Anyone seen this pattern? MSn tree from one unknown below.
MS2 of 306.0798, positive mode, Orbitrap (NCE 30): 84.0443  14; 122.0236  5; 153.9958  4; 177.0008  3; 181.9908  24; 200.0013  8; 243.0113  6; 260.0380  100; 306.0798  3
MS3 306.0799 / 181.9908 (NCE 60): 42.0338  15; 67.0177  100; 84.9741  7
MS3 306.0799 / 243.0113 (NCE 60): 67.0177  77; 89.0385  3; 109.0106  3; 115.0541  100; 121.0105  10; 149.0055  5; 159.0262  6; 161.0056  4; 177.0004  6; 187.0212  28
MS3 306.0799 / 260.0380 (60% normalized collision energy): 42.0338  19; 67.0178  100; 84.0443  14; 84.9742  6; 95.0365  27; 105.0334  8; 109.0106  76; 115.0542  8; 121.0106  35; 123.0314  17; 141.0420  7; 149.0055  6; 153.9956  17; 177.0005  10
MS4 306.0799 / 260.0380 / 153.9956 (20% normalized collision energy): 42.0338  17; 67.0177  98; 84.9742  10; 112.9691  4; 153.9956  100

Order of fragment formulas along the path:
C15H16NO4S+, minus C8H12O gives C7H4NO3S+
C15H16NO4S+, minus C2H9NO gives C13H7O3S+
C15H16NO4S+, minus C2H6O gives C13H10NO3S+, minus C7H6O gives C6H4NO2S+
1. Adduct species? [M+H]+
2. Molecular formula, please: C15H15NO4S
3. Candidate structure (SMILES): CCOC(=O)c1c(C)[nH]c(=O)c(Sc2ccccc2)c1O
